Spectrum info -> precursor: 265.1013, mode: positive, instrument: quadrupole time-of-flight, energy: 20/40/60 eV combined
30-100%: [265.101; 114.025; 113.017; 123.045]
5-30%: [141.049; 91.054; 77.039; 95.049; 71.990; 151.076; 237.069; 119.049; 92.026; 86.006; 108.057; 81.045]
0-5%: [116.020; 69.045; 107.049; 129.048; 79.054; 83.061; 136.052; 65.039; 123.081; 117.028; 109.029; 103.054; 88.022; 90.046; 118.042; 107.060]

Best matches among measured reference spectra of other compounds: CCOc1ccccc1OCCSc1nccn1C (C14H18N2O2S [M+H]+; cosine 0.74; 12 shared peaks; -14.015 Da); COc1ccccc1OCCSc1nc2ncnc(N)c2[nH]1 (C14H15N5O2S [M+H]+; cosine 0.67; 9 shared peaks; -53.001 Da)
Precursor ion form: [M+H]+
Possible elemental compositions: C21H12 (+0.5 ppm), C13H16N2O2S (+2.9 ppm), C18H13FO (-3.9 ppm), C15H17ClO2 (+8.8 ppm); 25 CHNOPSFCl formulas within 10 ppm
So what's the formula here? C13H16N2O2S
Name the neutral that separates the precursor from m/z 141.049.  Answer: C7H8O2
Identify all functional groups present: methoxy; thioether; benzene ring; imidazole
Please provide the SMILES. COc1ccc(OCCSc2nccn2C)cc1
